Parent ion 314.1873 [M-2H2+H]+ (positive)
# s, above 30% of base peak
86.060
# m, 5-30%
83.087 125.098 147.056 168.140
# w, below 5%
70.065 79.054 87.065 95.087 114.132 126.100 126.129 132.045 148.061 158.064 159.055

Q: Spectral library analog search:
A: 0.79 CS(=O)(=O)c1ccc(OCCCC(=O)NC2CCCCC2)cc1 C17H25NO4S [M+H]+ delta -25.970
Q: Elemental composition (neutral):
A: C18H27N3O2
Q: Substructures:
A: amide, urea, benzene ring, piperidine
Q: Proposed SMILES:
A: CNC(=O)c1cccc(CCNC(=O)N2CCC(C)CC2C)c1
Q: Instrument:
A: Bruker timsTOF Pro 2
Q: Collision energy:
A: 40 eV
Q: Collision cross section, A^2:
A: 176.2
